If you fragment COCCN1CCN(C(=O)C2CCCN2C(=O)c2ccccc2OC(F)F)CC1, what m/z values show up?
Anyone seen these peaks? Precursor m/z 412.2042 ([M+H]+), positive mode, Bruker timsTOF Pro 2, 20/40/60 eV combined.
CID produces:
171.0266 = 1000
412.2046 = 458
240.0839 = 273
123.0253 = 153
268.0787 = 134
95.0295 = 53
CCS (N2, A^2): 186.2
